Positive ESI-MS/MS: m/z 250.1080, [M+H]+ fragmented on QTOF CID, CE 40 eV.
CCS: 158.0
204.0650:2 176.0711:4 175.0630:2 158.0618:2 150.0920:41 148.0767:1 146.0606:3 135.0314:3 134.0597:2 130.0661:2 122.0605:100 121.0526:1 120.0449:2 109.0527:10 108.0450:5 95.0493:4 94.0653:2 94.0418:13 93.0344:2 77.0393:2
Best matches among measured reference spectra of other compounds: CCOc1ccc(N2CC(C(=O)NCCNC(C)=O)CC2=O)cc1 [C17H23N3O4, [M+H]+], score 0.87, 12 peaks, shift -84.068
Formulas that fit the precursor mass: C13H15NO4 (+2.5 ppm), C8H16ClN5O2 (+5.9 ppm), C7H16N5O3P (+6.6 ppm); 10 CHNOPSFCl formulas within 10 ppm
Best-fit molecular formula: C13H15NO4
Lost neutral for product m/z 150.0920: C4H4O3
Can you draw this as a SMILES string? CCOc1ccc(N2CC(C(=O)O)CC2=O)cc1
